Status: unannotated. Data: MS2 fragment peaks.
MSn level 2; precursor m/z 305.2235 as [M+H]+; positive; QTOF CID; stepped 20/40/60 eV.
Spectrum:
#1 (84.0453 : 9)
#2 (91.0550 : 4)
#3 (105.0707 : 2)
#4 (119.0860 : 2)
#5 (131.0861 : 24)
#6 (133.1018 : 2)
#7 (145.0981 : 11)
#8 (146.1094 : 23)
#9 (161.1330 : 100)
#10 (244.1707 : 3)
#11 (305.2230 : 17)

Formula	C18H28N2O2
Smiles	CC(NC(=O)CC1CNCCO1)c1ccc(C(C)(C)C)cc1
Name	N-[1-(4-tert-butylphenyl)ethyl]-2-(morpholin-2-yl)acetamide
